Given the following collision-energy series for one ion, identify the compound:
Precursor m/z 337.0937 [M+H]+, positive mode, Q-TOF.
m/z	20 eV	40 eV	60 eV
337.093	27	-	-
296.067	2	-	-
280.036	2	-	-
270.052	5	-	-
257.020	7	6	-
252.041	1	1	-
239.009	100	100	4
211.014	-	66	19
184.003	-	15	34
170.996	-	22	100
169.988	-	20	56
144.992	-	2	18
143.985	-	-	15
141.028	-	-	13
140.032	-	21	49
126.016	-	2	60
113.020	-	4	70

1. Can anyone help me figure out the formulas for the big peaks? 239.009 C10H5F2N2OS+; 211.014 C9H5F2N2S+; 126.016 C6H2F2N+; 113.020 C6H3F2+
2. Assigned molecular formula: C15H14F2N4OS
3. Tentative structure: CC(CC#N)N(C)C(=O)c1csc(Nc2cc(F)cc(F)c2)n1
